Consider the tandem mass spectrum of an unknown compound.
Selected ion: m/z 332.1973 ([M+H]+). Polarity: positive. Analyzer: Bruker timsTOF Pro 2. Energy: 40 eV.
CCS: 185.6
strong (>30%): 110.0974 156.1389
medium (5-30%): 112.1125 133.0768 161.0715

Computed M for [M+H]+: 332.1973 - 1.0073 = 331.1900
Taking C18H25N3O3 from the 24 candidates at 10 ppm (+1.3 ppm error, RDBE 8).
Fragment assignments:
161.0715 C9H9N2O+, loss of C9H17NO2
156.1389 C9H18NO+, loss of C9H8N2O2
133.0768 C8H9N2+, loss of C10H17NO3
112.1125 C7H14N+, loss of C11H12N2O3
110.0974 C7H12N+, loss of C11H14N2O3
Proposed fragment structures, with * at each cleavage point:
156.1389 *CN1CCCC(COCC)C1
112.1125 *CC1CCCN(C*)C1
110.0974 *CC1CCCN(C*)C1
So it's CCOCC1CCCN(CC(=O)N2CC(=O)Nc3ccccc32)C1, which fits C18H25N3O3.
